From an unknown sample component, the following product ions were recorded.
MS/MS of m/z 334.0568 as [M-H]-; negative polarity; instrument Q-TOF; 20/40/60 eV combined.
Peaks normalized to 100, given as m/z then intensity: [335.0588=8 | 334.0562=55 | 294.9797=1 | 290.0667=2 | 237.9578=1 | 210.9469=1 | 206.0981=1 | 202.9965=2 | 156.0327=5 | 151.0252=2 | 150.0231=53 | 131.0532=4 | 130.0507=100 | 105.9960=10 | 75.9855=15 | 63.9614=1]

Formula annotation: C13H15F2NO5S
Molecular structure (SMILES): O=C(O)C1CN(S(=O)(=O)CCc2c(F)cccc2F)CCO1
